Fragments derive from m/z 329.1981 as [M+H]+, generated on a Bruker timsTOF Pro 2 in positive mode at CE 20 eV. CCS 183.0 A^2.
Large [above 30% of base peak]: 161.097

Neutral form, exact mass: 328.1899
Determine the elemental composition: C18H24N4O2
Key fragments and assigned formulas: 161.097 C11H13O+
Structure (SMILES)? C1(C)(C)Cc2cc(CN3CCC(O)(Cn4ccnn4)C3)ccc2O1
Proposed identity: 1-[(2,2-dimethyl-2,3-dihydro-1-benzofuran-5-yl)methyl]-3-[(1H-1,2,3-triazol-1-yl)methyl]pyrrolidin-3-ol
